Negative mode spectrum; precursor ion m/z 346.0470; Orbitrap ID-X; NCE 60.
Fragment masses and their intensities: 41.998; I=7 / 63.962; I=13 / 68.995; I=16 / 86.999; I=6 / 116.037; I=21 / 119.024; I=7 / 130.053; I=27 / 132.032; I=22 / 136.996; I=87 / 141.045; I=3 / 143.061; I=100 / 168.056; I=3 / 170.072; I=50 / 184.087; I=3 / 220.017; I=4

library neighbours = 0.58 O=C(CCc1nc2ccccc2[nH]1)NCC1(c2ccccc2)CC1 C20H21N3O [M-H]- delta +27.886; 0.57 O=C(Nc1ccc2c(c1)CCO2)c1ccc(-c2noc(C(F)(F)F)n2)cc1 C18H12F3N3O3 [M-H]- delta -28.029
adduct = [M-H]-
candidate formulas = C17H15FNO2PS (-0.7 ppm), C10H16ClF6NOS (-0.7 ppm), C11H14F5N3S2 (-1.9 ppm), C15H13ClF3NO3 (+1.9 ppm), C13H12F3N3O3S (-2.5 ppm); 54 CHNOPSFCl formulas within 5 ppm
formula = C13H12F3N3O3S
groups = sulfonamide, benzene ring, trifluoromethyl
smiles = CC1(NS(=O)(=O)c2ccc(-c3noc(C(F)(F)F)n3)cc2)CC1
